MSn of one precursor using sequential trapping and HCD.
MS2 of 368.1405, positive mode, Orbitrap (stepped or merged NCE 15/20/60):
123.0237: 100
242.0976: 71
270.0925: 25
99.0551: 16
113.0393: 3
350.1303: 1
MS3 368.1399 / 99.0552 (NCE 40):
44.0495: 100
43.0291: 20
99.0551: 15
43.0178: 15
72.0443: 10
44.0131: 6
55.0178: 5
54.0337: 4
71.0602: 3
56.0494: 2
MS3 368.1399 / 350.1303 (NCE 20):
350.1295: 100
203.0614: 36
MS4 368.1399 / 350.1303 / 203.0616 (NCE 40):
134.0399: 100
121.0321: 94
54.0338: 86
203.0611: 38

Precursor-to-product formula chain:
C20H19FN3O3+, minus C16H12FNO2 gives C4H7N2O+
C20H19FN3O3+, minus H2O gives C20H17FN3O2+
ADDUCT	[M+H]+
FORMULA	C20H18FN3O3
SMILES	Cc1cc(NC(=O)C(Cc2ccccc2)NC(=O)c2ccc(F)cc2)no1
